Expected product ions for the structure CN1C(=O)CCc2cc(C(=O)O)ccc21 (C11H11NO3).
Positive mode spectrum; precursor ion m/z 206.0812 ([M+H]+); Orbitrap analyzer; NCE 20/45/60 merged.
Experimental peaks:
55.018	2 C3H3O+
79.054	3 C6H7+
91.054	11 C7H7+
95.049	4 C6H7O+
107.049	7 C7H7O+
117.057	2 C8H7N+
118.065	10 C8H8N+
120.081	3 C8H10N+
135.044	4 C8H7O2+
146.060	3 C9H8NO+
160.076	5 C10H10NO+
163.063	5 C9H9NO2+
164.070	56 C9H10NO2+
188.071	4 C11H10NO2+
206.081	100 C11H12NO3+
